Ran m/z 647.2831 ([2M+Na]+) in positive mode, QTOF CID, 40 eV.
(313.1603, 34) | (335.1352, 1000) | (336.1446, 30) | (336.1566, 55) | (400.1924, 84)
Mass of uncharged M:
312.1474
What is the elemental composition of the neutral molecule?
C18H20N2O3
